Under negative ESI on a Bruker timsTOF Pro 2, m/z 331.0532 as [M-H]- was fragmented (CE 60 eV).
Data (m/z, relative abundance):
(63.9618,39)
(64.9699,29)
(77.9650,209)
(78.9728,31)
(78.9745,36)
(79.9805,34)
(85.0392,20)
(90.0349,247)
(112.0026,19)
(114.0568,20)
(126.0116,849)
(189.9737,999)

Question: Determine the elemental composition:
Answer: C13H17ClN2O4S
Question: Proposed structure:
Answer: O=C(NCCNS(=O)(=O)c1cccc(Cl)c1)C1CCCO1
Question: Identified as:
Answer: N-[2-(3-chlorobenzenesulfonamido)ethyl]oxolane-2-carboxamide
